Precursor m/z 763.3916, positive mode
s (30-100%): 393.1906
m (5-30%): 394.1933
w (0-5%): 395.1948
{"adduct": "[2M+Na]+", "formula": "C20H26N4O3", "fragments": "393.1906 C20H26N4NaO3+", "instrument": "Bruker timsTOF Pro 2", "collision_energy": "40 eV", "ccs": "280.0"}
